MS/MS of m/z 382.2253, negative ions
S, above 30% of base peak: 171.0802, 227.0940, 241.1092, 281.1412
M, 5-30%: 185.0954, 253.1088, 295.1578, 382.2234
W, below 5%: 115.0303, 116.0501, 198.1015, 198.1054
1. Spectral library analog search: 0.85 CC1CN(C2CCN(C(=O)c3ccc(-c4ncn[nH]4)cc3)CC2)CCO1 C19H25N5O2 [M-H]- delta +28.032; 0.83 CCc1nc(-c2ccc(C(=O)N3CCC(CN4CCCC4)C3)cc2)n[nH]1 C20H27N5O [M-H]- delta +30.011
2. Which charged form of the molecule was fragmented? [M-H]-
3. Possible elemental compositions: C21H29N5O2 (+1.2 ppm), C15H34ClN5O4 (+6.9 ppm), C18H30F5N3 (-8.9 ppm); 34 CHNOPSFCl formulas within 10 ppm
4. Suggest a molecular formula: C21H29N5O2
5. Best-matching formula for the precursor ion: C21H28N5O2-
6. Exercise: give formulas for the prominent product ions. 281.1412 C16H17N4O-; 227.0940 C12H11N4O-; 171.0802 C12H11O-
7. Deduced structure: CCc1nc(-c2ccc(C(=O)N3CCCC(CN4CCOCC4)C3)cc2)n[nH]1
8. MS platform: Bruker timsTOF Pro 2
9. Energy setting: 60 eV
10. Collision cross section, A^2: 200.4
